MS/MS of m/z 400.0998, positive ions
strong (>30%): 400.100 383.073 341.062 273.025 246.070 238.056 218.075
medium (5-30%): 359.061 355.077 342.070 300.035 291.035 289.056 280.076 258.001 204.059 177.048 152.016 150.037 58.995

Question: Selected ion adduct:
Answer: [M+H]+
Question: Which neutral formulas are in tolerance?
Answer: C19H18ClN5OS (+1.2 ppm), C14H13ClF3N9 (-2.3 ppm), C9H24ClFN5O5PS (+4.2 ppm); 90 CHNOPSFCl formulas within 5 ppm
Question: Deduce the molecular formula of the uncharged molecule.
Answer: C19H18ClN5OS
Question: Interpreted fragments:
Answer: 383.073 C19H16ClN4OS+, 341.062 C17H14ClN4S+, 273.025 C14H10ClN2S+, 246.070 C12H12N3OS+, 218.075 C11H12N3S+
Question: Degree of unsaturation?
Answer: 13
Question: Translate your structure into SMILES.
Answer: Cc1sc2c(c1C)C(c1ccc(Cl)cc1)=NC(CC(N)=O)c1nnc(C)n1-2
Question: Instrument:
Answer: Orbitrap ID-X, MSn scans merged into one pseudo-MS2
Question: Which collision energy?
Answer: NCE 20/30/40/60 merged
